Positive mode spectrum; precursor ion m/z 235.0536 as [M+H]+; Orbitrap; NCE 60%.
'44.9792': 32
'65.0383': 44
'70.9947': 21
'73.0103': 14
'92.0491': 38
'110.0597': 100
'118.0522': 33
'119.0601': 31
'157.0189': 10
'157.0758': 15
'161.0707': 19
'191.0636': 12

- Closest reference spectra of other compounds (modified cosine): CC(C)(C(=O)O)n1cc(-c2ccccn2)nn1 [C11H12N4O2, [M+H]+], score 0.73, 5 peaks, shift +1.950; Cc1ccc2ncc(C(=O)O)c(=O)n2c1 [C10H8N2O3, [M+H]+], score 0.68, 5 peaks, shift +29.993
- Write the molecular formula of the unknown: C11H10N2O2S
- Write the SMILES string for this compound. Cc1nc(Cc2ccccn2)sc1C(=O)O
- Common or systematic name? 4-methyl-2-(pyridin-2-ylmethyl)-1,3-thiazole-5-carboxylic acid
